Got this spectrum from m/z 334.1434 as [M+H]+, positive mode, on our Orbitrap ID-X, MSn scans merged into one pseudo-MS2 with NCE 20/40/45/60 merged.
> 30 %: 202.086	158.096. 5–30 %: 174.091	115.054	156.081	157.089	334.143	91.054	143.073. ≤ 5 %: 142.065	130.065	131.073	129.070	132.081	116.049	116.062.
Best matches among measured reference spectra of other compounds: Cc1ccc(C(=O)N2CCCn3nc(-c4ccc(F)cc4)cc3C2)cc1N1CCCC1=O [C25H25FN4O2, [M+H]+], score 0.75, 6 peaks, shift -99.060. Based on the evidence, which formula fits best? C21H19NO3. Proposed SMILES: Cc1ccc2nc(C)cc(C(=O)OC(C)C(=O)c3ccccc3)c2c1.
